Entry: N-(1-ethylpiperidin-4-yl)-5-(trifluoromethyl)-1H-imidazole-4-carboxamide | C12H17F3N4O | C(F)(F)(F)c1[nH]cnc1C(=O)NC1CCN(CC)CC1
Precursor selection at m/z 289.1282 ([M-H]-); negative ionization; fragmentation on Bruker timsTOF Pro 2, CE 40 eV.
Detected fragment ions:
tall (30-100%) at m/z 138.011 139.031 192.058.
medium (5-30%) at m/z 119.024 135.017 172.051 229.108 249.116.
